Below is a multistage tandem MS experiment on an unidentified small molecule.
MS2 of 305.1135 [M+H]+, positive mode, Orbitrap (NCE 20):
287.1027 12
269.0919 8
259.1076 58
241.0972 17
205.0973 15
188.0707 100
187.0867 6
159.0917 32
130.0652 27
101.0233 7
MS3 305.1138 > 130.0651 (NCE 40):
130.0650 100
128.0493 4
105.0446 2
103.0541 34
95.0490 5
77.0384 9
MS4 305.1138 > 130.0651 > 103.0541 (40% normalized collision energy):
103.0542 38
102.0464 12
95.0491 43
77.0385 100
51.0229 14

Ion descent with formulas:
C15H17N2O5+ -(C6H9NO5)-> C9H8N+ -(CHN)-> C8H7+
formula	C15H16N2O5
class	Amino acids, peptides, and analogues
np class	Amino acids and Peptides > Small peptides > Dipeptides
smiles	O=C(O)CCC(=O)NC(Cc1c[nH]c2ccccc12)C(=O)O
name	N-(3-carboxypropanoyl)tryptophan
reported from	Glycine max
